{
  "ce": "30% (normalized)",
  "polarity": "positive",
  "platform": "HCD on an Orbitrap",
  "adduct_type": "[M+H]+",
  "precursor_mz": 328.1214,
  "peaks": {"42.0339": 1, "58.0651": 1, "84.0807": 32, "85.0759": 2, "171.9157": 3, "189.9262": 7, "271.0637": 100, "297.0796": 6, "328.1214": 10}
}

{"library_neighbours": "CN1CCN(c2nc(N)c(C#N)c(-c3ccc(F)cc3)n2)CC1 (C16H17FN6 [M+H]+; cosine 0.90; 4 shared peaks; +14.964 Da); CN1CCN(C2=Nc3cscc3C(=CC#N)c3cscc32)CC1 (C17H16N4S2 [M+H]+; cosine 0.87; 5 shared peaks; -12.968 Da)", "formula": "C18H18ClN3O", "fragments": "297.0796 C17H14ClN2O+; 271.0637 C15H12ClN2O+; 84.0807 C5H10N+", "class": "Dibenzoxazepines", "smiles": "CN1CCN(C2=Nc3ccccc3Oc3ccc(Cl)cc32)CC1", "name": "loxapine"}
